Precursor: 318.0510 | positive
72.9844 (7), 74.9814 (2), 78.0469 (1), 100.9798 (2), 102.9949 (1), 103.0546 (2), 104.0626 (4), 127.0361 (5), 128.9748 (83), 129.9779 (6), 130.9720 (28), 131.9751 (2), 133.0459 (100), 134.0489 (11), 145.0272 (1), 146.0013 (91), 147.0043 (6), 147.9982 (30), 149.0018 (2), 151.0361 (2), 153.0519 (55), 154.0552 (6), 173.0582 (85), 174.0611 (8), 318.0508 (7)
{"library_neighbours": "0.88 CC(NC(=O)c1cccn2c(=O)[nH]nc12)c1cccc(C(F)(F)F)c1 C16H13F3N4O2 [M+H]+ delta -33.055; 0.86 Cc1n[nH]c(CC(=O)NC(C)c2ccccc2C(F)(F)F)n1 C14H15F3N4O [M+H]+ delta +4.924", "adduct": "[M+H]+", "candidate_formulas": "C14H11ClF3NO2 (+2.2 ppm), C13H11F3NO3P (+2.7 ppm), C10H4FN9O3 (+5.1 ppm), C9H11F4N3O3S (-6.3 ppm), C17H7F4NO (-8.4 ppm); 75 CHNOPSFCl formulas within 10 ppm", "formula": "C14H11ClF3NO2", "fragments": "173.0582 C9H8F3+; 146.0013 C5H5ClNO2+; 128.9748 C5H2ClO2+; 104.0626 C8H8+; 72.9844 C3H2Cl+", "smiles": "c1(C(C)NC(=O)c2ccc(Cl)o2)ccc(C(F)(F)F)cc1", "instrument": "Bruker timsTOF Pro 2", "collision_energy": "stepped 20/40/60 eV", "ccs": "169.4"}
